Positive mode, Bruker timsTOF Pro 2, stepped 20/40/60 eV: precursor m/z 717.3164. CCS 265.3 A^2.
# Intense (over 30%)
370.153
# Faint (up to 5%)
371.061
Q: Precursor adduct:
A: [2M+Na]+
Q: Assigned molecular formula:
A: C21H21N3O2
Q: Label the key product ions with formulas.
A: 370.153 C21H21N3NaO2+
Q: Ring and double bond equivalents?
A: 13
